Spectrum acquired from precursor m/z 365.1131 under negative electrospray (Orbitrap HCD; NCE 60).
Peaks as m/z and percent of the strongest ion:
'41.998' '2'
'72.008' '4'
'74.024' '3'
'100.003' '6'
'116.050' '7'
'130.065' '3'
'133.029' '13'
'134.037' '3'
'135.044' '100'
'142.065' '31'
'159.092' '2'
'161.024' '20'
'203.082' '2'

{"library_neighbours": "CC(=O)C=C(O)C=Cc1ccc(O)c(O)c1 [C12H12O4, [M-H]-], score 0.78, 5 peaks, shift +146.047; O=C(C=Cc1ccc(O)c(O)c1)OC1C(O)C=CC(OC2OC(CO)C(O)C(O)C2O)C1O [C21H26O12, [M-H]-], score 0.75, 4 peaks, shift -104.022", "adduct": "[M-H]-", "neutral_mass": "366.1216", "candidate_formulas": "C15H27ClN2O2S2 (+0.4 ppm), C14H19N6O4P (-0.4 ppm), C20H18N2O5 (-3.3 ppm); 58 CHNOPSFCl formulas within 5 ppm", "formula": "C20H18N2O5", "fragments": "161.024 C9H5O3-, 142.065 C10H8N-, 135.044 C8H7O2-", "diagnostic_ions": "74.024 = glycinate, 41.998 = cyanate", "class": "Organic acids and derivatives > Carboxylic acids and derivatives", "smiles": "c1ccc2c(CC(NC(=O)C=Cc3ccc(O)c(O)c3)C(=O)O)c[nH]c2c1", "name": "N-Caffeoyltryptophan"}
